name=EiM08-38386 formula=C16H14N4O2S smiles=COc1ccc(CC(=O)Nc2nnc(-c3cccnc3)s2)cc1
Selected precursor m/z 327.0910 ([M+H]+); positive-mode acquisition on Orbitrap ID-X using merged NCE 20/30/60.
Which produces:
mz;Abund
327.091;1.000
191.118;0.042
179.039;0.756
137.017;0.113
124.021;0.080
121.065;0.166
120.055;0.079
105.044;0.262
91.054;0.074
